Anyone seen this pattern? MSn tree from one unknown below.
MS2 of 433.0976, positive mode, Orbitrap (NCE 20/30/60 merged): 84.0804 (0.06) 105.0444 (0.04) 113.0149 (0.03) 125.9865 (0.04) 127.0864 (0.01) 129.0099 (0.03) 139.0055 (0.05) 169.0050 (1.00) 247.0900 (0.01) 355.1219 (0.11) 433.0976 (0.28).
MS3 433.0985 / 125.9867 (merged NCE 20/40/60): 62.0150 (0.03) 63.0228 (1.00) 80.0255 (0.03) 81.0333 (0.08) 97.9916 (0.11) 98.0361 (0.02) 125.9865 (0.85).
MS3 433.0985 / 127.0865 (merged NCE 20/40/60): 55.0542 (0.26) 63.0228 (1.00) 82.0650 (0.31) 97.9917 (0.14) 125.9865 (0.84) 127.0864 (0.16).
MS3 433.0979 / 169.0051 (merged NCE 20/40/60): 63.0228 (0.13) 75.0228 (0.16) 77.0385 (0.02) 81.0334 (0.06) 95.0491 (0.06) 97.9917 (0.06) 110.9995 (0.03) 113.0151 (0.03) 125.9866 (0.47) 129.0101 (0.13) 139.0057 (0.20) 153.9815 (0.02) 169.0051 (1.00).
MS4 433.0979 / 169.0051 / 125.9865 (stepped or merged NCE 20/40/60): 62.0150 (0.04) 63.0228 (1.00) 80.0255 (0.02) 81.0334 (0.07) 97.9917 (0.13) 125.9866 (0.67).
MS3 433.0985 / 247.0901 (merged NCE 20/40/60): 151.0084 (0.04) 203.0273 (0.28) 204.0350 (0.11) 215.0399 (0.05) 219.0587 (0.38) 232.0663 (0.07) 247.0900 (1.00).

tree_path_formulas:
C21H22ClN2O4S+, minus C15H19N2O3S gives C6H3ClO+
C21H22ClN2O4S+, minus C13H16N2O2S gives C8H6ClO2+, minus C2H3O gives C6H3ClO+
C21H22ClN2O4S+, minus C8H7ClO3 gives C13H15N2OS+
1. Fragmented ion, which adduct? [M+H]+
2. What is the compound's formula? C21H21ClN2O4S
3. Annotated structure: COc1ccc(Cl)cc1C(=O)N(CC1CCCO1)c1nc2c(OC)cccc2s1
